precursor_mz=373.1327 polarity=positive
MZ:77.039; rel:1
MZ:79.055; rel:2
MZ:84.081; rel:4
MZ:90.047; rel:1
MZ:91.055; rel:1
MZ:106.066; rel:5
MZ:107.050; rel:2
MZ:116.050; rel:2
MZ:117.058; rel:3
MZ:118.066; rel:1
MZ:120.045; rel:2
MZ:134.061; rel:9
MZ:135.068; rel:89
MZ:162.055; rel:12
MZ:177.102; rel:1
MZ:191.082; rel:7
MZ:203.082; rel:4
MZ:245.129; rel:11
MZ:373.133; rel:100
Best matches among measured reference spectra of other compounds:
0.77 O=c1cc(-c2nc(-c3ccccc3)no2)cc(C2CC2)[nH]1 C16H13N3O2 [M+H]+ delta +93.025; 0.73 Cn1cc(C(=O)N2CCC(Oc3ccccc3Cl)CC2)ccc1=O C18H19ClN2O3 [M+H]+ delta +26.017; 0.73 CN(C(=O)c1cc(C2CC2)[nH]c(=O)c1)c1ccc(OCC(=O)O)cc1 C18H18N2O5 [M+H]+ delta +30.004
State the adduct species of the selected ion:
[M+H]+
How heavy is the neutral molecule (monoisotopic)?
372.1241
What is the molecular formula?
C20H21ClN2O3
What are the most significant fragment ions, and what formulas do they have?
245.129 C14H17N2O2+, 162.055 C9H8NO2+, 134.061 C8H8NO+
RDB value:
11
Functional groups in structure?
amide, benzene ring, pyridine, piperidine, aryl chloride
Structure, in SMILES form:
O=C(c1cc(C2CC2)[nH]c(=O)c1)N1CCC(Oc2ccccc2Cl)CC1
Instrument:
Bruker timsTOF Pro 2
Which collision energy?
20/40/60 eV combined
